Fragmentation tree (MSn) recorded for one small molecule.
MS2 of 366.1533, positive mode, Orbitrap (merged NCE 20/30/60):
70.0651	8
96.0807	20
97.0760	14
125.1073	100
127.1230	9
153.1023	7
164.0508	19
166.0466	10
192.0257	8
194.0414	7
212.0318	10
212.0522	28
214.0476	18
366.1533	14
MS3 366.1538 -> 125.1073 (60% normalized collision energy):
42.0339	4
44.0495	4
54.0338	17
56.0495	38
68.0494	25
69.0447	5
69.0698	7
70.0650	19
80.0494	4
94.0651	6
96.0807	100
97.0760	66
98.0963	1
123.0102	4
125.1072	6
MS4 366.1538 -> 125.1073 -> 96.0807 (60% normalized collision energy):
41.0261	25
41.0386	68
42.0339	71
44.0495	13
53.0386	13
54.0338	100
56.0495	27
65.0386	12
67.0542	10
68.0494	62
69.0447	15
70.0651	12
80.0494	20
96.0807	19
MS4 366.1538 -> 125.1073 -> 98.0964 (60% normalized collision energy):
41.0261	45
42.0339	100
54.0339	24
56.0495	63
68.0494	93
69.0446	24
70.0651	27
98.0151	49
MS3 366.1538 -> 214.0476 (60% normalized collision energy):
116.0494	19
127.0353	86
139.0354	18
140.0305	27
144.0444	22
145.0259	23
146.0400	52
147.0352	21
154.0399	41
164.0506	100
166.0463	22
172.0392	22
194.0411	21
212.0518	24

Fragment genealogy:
C17H19F3N5O+ -(C10H6F3N3O)-> C7H13N2+ -(CH3N)-> C6H10N+
C17H19F3N5O+ -(C10H6F3N3O)-> C7H13N2+ -(CHN)-> C6H12N+
{"adduct": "[M+H]+", "formula": "C17H18F3N5O", "smiles": "O=C(c1cn(-c2ccccc2C(F)(F)F)nn1)N1CCN2CCCC2C1"}
